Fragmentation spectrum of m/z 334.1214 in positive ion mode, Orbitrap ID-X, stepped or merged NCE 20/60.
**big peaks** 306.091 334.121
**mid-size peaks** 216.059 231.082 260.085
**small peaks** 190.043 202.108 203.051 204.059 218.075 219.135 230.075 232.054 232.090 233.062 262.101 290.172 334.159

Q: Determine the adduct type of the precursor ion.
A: [M+H]+
Q: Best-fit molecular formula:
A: C16H19N3O3S
Q: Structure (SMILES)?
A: CCOC(=O)C1CCc2sc3ncnc(N4CCOCC4)c3c21
